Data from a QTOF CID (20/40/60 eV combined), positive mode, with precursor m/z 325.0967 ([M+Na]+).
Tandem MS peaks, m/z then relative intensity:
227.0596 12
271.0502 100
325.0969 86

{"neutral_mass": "302.1067", "precursor_ion": "C16H15FN2NaO3+", "fragments": "271.0502 C14H8FN2O3+, 227.0596 C11H9FN2NaO+", "formula": "C16H15FN2O3", "rdbe": "10", "groups": "ester; benzene ring; aryl fluoride", "smiles": "Cc1cc(=O)c(C(=O)OCC2CC2)nn1-c1ccccc1F"}
